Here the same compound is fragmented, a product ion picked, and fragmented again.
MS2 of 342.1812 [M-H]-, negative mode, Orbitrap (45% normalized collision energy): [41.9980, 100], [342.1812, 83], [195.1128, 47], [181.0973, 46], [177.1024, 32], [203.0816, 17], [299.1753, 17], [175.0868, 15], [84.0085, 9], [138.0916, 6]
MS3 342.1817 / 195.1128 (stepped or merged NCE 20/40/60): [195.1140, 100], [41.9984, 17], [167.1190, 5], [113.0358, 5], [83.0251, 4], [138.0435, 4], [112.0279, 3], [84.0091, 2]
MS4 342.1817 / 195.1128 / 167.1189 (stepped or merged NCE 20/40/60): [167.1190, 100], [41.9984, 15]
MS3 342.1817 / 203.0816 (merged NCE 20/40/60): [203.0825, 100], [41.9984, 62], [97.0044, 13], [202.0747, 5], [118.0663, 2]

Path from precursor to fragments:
C19H24N3O3-, minus C9H9NO gives C10H15N2O2-, minus CO gives C9H15N2O-
C19H24N3O3-, minus C8H13NO gives C11H11N2O2-
formula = C19H25N3O3
smiles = O=C1NC2(CCCCC2C)C(=O)N1CC(=O)NCc1ccc(C)cc1
